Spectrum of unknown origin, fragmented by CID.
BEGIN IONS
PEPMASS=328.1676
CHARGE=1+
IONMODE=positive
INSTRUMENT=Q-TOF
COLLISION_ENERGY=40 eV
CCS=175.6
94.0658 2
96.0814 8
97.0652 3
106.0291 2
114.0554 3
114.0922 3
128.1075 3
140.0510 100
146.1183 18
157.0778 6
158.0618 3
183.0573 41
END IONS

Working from [M+H]+: M = 328.1676 - 1.0073 = 327.1603 Da.
36 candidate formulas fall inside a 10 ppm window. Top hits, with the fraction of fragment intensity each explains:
C15H22FN3O4 +2.7 ppm, 100%
C10H25N5O5S +8.2 ppm, 94%
C20H22FNO2 -9.6 ppm, 76%
C15H22FN3O4 explains the most fragment signal, so it is taken as the formula (+2.7 ppm, 6 rings plus double bonds).
Product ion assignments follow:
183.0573 C8H8FN2O2+, loss of C7H15NO2
157.0778 C7H10FN2O+, loss of C8H13NO3
146.1183 C7H16NO2+, loss of C8H7FN2O2
140.0510 C7H7FNO+, loss of C8H16N2O3
128.1075 C7H14NO+, loss of C8H9FN2O3
96.0814 C6H10N+, loss of C9H13FN2O4
Structural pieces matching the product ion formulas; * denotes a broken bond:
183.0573 *C(=O)NCc1nccc(OC)c1F
157.0778 *NCc1nccc(OC)c1F
146.1183 *N1CC(OC)CC1(C)CO
140.0510 *Cc1nccc(OC)c1F
Note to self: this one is COc1ccnc(CNC(=O)N2CC(OC)CC2(C)CO)c1F, C15H22FN3O4.
